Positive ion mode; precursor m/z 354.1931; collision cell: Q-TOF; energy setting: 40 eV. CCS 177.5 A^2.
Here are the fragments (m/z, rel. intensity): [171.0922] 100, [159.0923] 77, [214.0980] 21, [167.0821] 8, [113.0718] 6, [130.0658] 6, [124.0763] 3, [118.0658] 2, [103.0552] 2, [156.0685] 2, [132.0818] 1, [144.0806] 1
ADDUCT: [M+H]+
FORMULA: C19H23N5O2
SMILES: Cc1nn(-c2ccccc2)cc1CNC(=O)N1CCC2(CNC(=O)C2)C1
